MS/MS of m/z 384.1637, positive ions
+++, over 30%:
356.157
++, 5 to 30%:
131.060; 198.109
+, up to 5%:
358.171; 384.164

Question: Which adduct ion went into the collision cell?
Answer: [M+H]+
Question: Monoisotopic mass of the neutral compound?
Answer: 383.1558
Question: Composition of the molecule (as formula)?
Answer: C20H19F2N5O
Question: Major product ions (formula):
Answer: 198.109 C11H14F2N+
Question: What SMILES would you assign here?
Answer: c1cc(-n2cnnn2)ccc1CC(=O)N1CCC(c2cccc(F)c2F)CC1
Question: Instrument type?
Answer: Bruker timsTOF Pro 2
Question: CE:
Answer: 20 eV
Question: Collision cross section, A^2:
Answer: 200.1
